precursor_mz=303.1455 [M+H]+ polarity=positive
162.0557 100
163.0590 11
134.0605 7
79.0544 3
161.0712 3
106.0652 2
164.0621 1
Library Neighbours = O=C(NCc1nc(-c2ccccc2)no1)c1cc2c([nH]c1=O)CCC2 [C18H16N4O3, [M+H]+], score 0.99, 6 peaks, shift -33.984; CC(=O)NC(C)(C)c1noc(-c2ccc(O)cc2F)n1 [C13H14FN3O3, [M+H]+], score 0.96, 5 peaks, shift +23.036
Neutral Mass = 302.1379
Candidate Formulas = C15H18N4O3 (+1.1 ppm), C12H22ClF3N2O (+3.1 ppm), C14H22O7 (+5.5 ppm), C13H15FN8 (-7.1 ppm), C8H23FN6OS2 (+7.8 ppm); 33 CHNOPSFCl formulas within 10 ppm
Formula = C15H18N4O3
Rdbe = 9
Smiles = Cc1noc(C(C)(C)NC(=O)c2cc3c([nH]c2=O)CCC3)n1
Name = N-[2-(3-methyl-1,2,4-oxadiazol-5-yl)propan-2-yl]-2-oxo-1H,2H,5H,6H,7H-cyclopenta[b]pyridine-3-carboxamide
Instrument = Bruker timsTOF Pro 2
Collision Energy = 40 eV
Ccs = 170.9
